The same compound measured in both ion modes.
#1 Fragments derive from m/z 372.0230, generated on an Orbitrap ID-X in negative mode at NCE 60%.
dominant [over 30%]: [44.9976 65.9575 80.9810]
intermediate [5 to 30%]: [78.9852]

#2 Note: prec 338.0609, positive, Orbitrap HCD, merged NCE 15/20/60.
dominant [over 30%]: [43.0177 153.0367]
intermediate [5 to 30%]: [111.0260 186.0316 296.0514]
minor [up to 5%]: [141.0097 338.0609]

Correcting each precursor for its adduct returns 337.0536 from 372.0230 as [M+Cl]-; 337.0536 from 338.0609 as [M+H]+.
Formula: C16H16ClNO3S
Fragments: from the [M+Cl]- precursor, 80.9810 C4HS-
Smiles: CC(=O)c1ccc(CCNC(=O)COc2ccc(Cl)cc2)s1
